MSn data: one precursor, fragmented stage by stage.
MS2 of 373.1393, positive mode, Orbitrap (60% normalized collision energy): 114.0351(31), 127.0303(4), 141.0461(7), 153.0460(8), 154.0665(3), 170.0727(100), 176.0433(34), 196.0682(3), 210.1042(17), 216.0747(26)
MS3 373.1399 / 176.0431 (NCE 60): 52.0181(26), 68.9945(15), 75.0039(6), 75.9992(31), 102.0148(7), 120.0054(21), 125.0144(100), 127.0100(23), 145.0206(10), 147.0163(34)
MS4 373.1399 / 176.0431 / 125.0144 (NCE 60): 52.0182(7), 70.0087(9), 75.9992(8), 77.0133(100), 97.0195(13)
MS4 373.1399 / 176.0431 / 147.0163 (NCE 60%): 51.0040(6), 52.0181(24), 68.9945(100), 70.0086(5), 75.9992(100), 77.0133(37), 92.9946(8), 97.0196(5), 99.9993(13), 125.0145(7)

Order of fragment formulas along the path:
C15H17F4N6O+, minus C9H12FN3O gives C6H5F3N3+, minus CH3N gives C5H2F3N2+
Adduct	[M+H]+
Formula	C15H16F4N6O
Smiles	Cc1nc(N(C)CC2CN(c3cc(C(F)(F)F)ncn3)C2)[nH]c(=O)c1F
